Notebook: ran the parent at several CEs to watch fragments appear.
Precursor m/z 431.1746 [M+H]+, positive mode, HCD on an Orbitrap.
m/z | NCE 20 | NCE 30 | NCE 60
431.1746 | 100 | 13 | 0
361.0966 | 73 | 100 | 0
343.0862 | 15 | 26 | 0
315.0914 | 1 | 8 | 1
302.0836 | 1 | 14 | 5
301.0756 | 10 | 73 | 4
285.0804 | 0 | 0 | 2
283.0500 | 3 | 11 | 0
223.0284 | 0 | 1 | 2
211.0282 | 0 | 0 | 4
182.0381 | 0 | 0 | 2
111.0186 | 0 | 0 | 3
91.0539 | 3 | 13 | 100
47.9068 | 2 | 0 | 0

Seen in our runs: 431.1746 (C21H27N4O4S+) tops the low-energy scan, 91.0539 (C7H7+) tops the high-energy scan.
{"formula": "C21H26N4O4S", "smiles": "CCCCCOC(=O)CSc1nc2c(c(=O)n(Cc3ccccc3)c(=O)n2C)n1C"}
